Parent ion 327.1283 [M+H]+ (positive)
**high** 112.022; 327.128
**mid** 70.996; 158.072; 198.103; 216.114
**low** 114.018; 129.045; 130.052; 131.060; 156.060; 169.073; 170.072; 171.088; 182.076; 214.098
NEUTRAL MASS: 326.1201
CANDIDATE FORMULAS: C17H18N4OS (+2.7 ppm), C22H15FN2 (-2.8 ppm), C16H20ClFN2O2 (+4.0 ppm), C15H28Cl2OS (-8.5 ppm); 53 CHNOPSFCl formulas within 10 ppm
FORMULA: C17H18N4OS
PRECURSOR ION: C17H19N4OS+
NAME: 4-{3-[(2-methyl-1,3-thiazol-4-yl)methoxy]pyrrolidin-1-yl}-1,6-naphthyridine
SMILES: Cc1nc(COC2CCN(c3ccnc4ccncc34)C2)cs1
INSTRUMENT: Bruker timsTOF Pro 2
COLLISION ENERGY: 20/40/60 eV combined
CCS: 172.8
